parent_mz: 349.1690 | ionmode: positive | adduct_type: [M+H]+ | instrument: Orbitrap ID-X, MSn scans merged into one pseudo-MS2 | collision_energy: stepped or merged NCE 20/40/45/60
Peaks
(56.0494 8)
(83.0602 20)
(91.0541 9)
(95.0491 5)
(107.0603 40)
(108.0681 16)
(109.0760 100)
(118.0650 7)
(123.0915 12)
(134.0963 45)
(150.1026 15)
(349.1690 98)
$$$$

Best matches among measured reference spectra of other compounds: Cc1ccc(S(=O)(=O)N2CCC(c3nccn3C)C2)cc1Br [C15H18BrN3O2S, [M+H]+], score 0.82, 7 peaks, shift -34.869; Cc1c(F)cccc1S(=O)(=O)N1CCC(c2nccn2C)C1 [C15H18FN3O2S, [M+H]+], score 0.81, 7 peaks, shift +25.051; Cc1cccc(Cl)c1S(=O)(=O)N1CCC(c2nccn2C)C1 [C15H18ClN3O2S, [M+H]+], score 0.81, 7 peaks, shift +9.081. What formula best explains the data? C17H24N4O2S. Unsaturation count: 8. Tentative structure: Cc1ccc(S(=O)(=O)N2CCC(c3nccn3C)C2)cc1N(C)C.
